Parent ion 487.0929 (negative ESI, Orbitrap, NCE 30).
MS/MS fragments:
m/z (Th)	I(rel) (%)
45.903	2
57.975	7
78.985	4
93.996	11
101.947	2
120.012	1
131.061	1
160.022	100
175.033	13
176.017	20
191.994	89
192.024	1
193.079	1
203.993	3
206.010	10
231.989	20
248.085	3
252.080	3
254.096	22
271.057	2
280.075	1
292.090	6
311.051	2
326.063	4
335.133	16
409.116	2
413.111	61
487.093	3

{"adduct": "[M-H]-", "formula": "C22H24N4O3S3", "smiles": "CS(=O)(=O)N1CCN(c2ccccc2NC(=O)CSc2nc(-c3ccccc3)cs2)CC1"}
